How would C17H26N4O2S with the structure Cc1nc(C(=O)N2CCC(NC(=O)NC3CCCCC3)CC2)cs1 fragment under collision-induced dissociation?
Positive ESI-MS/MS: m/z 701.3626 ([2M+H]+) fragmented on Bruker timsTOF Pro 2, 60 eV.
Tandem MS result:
83.086,0.060 / 84.080,0.295 / 100.111,0.104 / 143.027,0.026 / 155.028,0.176 /
155.116,0.024 / 208.180,0.085 / 209.071,0.140 / 226.101,1.000 / 252.078,0.492 /
254.076,0.083
Collision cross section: 267.6
